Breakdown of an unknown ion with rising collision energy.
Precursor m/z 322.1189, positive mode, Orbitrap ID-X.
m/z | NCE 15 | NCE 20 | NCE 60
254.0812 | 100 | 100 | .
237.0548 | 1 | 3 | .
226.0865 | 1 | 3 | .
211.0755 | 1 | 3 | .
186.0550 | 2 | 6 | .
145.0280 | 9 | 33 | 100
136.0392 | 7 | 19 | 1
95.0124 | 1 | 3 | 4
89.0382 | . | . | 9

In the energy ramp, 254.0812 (C15H12NO3+) starts as the base peak and 145.0280 (C9H5O2+) ends as it.
1. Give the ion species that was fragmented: [M+H]+
2. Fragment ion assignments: 254.0812 C15H12NO3+, 145.0280 C9H5O2+, 136.0392 C7H6NO2+
3. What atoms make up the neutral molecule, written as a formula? C18H15N3O3
4. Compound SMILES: C(=O)(NCC(c1ccco1)n1cccn1)c1cc2ccccc2o1
